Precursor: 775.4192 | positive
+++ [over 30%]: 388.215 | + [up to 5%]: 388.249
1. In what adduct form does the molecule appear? [2M+H]+
2. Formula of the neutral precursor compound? C20H26FN5O2
3. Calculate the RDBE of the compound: 10
4. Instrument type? Bruker timsTOF Pro 2
5. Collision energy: 40 eV
6. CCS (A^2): 269.2
